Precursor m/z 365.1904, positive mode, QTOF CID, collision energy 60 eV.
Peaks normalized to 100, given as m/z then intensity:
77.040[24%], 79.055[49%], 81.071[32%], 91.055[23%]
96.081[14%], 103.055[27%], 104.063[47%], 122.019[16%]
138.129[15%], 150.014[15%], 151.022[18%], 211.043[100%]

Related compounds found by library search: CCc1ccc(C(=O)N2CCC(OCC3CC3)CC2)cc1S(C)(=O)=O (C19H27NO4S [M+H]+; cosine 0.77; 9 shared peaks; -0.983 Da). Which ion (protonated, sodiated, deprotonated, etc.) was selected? [M+H]+. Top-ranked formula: C19H28N2O3S. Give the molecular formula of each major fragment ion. 211.043 C10H11O3S+, 151.022 C8H7OS+, 104.063 C8H8+, 103.055 C8H7+, 91.055 C7H7+, 81.071 C6H9+, 79.055 C6H7+, 77.040 C6H5+. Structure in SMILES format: c1(CC)ccc(C(=O)NCC2CCCCN2C2CC2)cc1S(C)(=O)=O. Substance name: N-[(1-cyclopropylpiperidin-2-yl)methyl]-4-ethyl-3-methanesulfonylbenzamide.
